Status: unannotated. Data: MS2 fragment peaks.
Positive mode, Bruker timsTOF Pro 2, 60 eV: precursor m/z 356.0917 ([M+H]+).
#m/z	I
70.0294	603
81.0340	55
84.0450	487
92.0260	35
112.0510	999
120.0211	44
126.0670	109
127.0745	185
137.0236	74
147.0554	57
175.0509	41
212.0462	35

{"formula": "C14H17N3O6S", "smiles": "CCOc1ccc(S(=O)(=O)Nc2cc(OC)n(C)n2)cc1C(=O)O", "name": "2-ethoxy-5-[(5-methoxy-1-methyl-1H-pyrazol-3-yl)sulfamoyl]benzoic acid"}
